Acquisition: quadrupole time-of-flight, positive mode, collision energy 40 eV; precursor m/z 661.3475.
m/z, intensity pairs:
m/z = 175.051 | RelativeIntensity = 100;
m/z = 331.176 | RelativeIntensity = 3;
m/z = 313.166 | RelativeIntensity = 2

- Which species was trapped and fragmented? [2M+H]+
- What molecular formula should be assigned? C17H22N4O3
- Fragmentation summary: 331.176 C17H23N4O3+; 175.051 C9H7N2O2+
- Compound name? 4-methoxy-N-[(5-oxopyrrolidin-2-yl)methyl]-N-(propan-2-yl)pyrazolo[1,5-a]pyridine-3-carboxamide
- SMILES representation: COc1cccn2ncc(C(=O)N(CC3CCC(=O)N3)C(C)C)c12
